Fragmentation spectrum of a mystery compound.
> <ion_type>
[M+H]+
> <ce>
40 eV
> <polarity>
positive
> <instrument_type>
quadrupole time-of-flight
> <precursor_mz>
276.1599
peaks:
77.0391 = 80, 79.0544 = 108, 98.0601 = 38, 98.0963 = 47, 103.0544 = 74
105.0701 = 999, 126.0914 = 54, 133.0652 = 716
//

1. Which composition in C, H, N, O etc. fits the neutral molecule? C16H21NO3
2. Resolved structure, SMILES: CCN1CC(COC(=O)c2cccc(C)c2C)CC1=O
